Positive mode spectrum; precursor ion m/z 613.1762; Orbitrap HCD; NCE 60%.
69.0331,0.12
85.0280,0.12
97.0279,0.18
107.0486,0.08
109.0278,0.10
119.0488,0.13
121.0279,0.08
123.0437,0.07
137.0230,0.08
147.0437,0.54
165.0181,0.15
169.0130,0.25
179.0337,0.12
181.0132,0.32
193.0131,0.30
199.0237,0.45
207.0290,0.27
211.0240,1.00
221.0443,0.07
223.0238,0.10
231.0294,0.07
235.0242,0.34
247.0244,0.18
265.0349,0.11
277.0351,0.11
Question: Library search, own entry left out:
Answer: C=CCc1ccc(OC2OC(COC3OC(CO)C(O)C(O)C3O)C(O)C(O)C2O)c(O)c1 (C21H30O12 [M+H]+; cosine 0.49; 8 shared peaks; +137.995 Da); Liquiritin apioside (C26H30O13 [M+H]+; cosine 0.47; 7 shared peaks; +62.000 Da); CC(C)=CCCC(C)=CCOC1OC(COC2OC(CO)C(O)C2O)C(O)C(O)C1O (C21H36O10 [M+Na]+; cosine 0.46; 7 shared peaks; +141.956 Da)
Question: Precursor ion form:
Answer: [M+H]+
Question: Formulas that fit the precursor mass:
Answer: C27H32O16 (-0.2 ppm), C30H22F2N8O5 (+1.3 ppm), C30H31ClFN4O5P (-2.5 ppm), C26H34F5N2O3PS2 (+3.4 ppm); 481 CHNOPSFCl formulas within 5 ppm
Question: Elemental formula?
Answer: C27H32O16
Question: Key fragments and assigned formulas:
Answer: 235.0242 C11H7O6+; 211.0240 C9H7O6+; 199.0237 C8H7O6+; 193.0131 C9H5O5+; 181.0132 C8H5O5+
Question: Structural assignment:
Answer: O=C1C(=C(O)C=Cc2ccc(O)cc2)C(O)=C(C2OC(CO)C(O)C(O)C2O)C(=O)C1(O)C1OC(CO)C(O)C(O)C1O
Question: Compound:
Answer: Hydroxysafflor Yellow A
Question: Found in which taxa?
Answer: Carthamus tinctorius
